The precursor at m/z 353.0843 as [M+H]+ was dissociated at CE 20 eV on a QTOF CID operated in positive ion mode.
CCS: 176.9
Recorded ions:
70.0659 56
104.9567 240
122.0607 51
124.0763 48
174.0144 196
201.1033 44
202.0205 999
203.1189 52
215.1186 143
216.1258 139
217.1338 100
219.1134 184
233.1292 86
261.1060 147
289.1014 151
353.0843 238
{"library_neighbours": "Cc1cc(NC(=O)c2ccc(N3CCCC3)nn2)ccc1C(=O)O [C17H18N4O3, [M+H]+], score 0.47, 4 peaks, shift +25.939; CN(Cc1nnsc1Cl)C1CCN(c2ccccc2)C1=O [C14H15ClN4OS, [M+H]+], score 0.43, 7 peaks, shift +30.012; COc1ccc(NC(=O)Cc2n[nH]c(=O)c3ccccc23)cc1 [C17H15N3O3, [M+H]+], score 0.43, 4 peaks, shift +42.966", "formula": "C15H17ClN4O2S", "diagnostic_ions": "70.0659 = pyrrolinium (proline/pyrrolidine immonium)", "smiles": "C1CC(C(=O)Nc2ccc(OC)cc2)N(Cc2nnsc2Cl)C1"}
